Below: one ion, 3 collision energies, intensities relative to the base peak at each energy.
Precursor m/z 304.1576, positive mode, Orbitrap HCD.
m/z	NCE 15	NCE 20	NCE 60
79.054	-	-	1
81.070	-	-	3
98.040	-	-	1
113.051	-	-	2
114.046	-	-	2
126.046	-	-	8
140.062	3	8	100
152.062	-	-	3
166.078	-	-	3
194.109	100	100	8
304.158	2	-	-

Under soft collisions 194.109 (C10H13FN3+) leads; under hard collisions 140.062 (C6H7FN3+) leads.
State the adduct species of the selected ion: [M+H]+. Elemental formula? C15H18FN5O. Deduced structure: Cc1cnc(OCC2CCCN(c3ncc(F)cn3)C2)nc1.
